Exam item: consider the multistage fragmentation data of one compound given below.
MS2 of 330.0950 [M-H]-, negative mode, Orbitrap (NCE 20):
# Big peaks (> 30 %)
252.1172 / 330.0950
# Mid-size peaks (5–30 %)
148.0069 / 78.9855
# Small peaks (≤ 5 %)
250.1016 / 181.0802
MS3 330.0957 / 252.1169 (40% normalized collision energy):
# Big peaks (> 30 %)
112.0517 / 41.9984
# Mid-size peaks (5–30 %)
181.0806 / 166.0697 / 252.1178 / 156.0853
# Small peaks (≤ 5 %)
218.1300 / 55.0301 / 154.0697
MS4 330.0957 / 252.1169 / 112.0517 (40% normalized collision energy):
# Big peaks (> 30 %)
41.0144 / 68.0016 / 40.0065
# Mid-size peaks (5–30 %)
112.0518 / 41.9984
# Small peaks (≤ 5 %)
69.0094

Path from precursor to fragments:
C13H20N3O3S2-, minus CH2O2S gives C12H18N3OS-
Formula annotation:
C13H21N3O3S2
Structure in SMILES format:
CCC1CCc2nc(NC(=O)CN(C)S(C)(=O)=O)sc2C1
